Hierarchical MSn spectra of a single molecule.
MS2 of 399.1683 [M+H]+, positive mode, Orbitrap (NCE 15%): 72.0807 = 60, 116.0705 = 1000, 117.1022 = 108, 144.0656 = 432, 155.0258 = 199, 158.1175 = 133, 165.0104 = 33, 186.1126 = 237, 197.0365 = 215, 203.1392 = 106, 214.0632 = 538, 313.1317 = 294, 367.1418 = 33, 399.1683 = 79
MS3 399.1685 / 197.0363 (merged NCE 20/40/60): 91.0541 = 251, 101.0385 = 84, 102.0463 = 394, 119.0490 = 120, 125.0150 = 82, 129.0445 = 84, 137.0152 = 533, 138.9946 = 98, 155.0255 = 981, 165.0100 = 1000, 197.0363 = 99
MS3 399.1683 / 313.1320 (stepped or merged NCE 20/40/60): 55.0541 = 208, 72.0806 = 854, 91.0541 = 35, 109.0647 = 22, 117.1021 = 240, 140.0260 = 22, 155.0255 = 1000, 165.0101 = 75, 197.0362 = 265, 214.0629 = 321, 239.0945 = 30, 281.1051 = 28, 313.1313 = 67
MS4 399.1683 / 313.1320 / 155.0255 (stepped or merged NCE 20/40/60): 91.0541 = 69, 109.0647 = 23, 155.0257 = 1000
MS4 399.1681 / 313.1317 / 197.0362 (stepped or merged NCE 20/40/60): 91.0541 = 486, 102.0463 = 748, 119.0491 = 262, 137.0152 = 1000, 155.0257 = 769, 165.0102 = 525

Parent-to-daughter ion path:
C19H28ClN2O5+, minus C9H18N2O3 gives C10H10ClO2+
C19H28ClN2O5+, minus C4H6O2 gives C15H22ClN2O3+, minus C7H14N2O2 gives C8H8ClO+
C19H28ClN2O5+, minus C4H6O2 gives C15H22ClN2O3+, minus C5H12N2O gives C10H10ClO2+
{"formula": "C19H27ClN2O5", "class": "Peptidomimetics / Hybrid peptides", "smiles": "COC(=O)CC(NC(=O)C(NC(=O)OC(C)C)C(C)C)c1ccc(Cl)cc1", "name": "(S,S)-Valifenalate"}
